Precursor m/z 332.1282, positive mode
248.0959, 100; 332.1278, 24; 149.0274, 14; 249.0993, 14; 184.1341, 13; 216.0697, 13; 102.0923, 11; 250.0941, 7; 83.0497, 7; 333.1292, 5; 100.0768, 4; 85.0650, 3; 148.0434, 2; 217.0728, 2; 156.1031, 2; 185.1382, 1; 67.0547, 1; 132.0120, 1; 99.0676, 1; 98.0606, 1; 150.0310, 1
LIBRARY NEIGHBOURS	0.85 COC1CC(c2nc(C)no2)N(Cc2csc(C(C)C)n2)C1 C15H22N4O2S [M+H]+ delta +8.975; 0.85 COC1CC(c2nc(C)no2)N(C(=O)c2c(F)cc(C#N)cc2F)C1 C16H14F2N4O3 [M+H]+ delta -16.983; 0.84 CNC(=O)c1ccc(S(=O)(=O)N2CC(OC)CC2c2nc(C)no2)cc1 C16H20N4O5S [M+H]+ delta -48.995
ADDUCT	[M+H]+
CANDIDATE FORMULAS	C14H17N7OS (-1.8 ppm), C13H21N3O5S (+2.2 ppm), C14H22FN3OS2 (+6.3 ppm), C19H14FN5 (-7.2 ppm), C13H24ClF2NO2S (+7.5 ppm); 61 CHNOPSFCl formulas within 10 ppm
FORMULA	C13H21N3O5S
FRAGMENTS	248.0959 C10H18NO4S+; 216.0697 C9H14NO3S+; 149.0274 C5H9O3S+
SMILES	COC1CC(c2nc(C)no2)N(S(=O)(=O)CC2CCCO2)C1
INSTRUMENT	Bruker timsTOF Pro 2
COLLISION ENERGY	20 eV
CCS	165.9
